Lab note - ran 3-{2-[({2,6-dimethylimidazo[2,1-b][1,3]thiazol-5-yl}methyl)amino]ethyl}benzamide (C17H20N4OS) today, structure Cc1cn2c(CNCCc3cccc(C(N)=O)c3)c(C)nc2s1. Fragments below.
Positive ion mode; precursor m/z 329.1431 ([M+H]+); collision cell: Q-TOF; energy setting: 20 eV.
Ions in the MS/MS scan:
abundant (30-100%): 329.1433 [C17H21N4OS+] 153.0487 [C7H9N2S+] 165.0488 [C8H9N2S+]. less abundant (5-30%): 312.1164 [C17H18N3OS+]. low abundance (0-5%): 155.0447 160.0764 [C10H10NO+] 167.0460 177.1029 [C10H13N2O+].
CCS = 164.8
